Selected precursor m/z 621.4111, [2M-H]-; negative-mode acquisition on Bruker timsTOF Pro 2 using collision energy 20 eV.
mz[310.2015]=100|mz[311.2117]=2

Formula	C17H29NO4
Fragments	310.2015 C17H28NO4-
Rdbe	4
